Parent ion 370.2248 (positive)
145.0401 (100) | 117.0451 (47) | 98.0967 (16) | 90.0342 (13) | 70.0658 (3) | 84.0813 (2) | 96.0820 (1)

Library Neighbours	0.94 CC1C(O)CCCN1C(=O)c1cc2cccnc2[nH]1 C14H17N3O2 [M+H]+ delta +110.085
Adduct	[M+H]+
Candidate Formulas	C14H33Cl2N7 (+0.2 ppm), C17H36FNO2S2 (+1.0 ppm), C16H35NO6S (-2.7 ppm), C20H27N5O2 (+2.8 ppm), C14H32FN5O3S (-9.4 ppm); 33 CHNOPSFCl formulas within 10 ppm
Formula	C20H27N5O2
Precursor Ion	C20H28N5O2+
Fragments	145.0401 C8H5N2O+, 117.0451 C7H5N2+, 98.0967 C6H12N+
Groups	amide, tertiary amine, benzene ring, piperidine, pyrrolidine, pyrazole
Smiles	CN1CCCC1CNC(=O)C1CCCN(C(=O)c2ccc3[nH]ncc3c2)C1
Instrument	Bruker timsTOF Pro 2
Collision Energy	60 eV
Ccs	188.3
